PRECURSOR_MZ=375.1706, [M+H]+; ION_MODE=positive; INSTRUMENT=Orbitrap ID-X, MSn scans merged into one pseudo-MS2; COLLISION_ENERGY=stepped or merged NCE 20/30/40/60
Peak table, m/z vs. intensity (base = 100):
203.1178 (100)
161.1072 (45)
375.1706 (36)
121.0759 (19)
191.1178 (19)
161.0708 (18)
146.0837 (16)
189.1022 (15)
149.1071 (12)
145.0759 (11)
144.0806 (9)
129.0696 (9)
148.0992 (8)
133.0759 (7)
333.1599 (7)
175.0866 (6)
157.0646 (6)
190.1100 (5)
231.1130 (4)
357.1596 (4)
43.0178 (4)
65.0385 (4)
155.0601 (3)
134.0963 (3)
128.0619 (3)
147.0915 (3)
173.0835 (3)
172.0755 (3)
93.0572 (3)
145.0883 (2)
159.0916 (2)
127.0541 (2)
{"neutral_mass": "374.1630", "precursor_ion": "C23H23N2O3+", "fragments": "203.1178 C12H15N2O+; 191.1178 C11H15N2O+; 189.1022 C11H13N2O+; 161.1072 C10H13N2+; 161.0708 C9H9N2O+; 149.1071 C9H13N2+; 146.0837 C9H10N2+; 121.0759 C7H9N2+", "formula": "C23H22N2O3", "rdbe": "14", "groups": "amide, benzene ring", "smiles": "CC(=O)N1CCCc2ccc(NC(=O)COc3ccc4ccccc4c3)cc21"}
